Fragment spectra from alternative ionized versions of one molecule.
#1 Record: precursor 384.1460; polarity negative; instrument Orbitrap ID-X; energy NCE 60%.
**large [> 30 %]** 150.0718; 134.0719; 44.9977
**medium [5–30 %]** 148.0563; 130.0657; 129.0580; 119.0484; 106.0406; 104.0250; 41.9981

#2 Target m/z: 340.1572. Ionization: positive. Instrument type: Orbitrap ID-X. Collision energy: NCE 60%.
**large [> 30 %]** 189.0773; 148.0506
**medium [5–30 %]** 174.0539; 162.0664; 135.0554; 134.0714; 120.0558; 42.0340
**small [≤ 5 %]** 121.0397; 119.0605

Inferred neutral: 339.1478 from 384.1460 as [M+HCOO]-; 339.1499 from 340.1572 as [M+H]+
FORMULA	C18H18FN5O
FRAGMENTS	from the [M+HCOO]- precursor, 150.0718 C9H9FN-; 148.0563 C9H7FN-; 130.0657 C9H8N-; 106.0406 C5H4N3-; 104.0250 C5H2N3-
SMILES	Cn1cc(-c2nn(C)cc2C(=O)Nc2ccc(F)c(C3CC3)c2)cn1
